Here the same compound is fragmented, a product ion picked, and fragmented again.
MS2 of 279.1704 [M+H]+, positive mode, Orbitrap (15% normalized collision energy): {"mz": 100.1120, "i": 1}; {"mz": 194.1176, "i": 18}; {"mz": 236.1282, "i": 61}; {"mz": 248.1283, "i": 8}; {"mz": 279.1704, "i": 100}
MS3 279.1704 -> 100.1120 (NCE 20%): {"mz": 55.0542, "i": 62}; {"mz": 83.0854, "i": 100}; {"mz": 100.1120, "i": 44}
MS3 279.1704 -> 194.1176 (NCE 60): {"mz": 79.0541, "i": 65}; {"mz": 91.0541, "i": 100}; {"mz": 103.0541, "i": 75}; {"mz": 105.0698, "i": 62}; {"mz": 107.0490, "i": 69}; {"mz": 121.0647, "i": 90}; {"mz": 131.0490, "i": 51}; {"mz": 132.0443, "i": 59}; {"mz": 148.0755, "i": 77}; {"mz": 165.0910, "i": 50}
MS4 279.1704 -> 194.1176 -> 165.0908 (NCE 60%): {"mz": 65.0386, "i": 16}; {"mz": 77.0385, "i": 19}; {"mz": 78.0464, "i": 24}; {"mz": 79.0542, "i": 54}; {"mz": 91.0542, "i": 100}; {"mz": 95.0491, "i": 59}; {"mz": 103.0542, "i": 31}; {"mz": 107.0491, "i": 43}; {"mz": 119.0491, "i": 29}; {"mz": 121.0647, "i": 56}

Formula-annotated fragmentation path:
C15H23N2O3+ -(C4H7NO)-> C11H16NO2+ -(CH3N)-> C10H13O2+
{"formula": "C15H22N2O3", "smiles": "CNCCC(=O)N1CCc2cc(OC)c(OC)cc2C1"}
